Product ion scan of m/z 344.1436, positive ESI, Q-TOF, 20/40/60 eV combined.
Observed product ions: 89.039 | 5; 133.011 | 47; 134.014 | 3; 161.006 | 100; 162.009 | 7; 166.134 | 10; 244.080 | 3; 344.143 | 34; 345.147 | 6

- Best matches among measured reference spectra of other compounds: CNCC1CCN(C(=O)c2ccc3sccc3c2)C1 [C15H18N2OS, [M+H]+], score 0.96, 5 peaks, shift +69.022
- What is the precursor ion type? [M+H]+
- Give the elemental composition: C18H21N3O2S
- Structure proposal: O=C(c1ccc2sccc2c1)N1CCC(N2CCCNC2=O)CC1
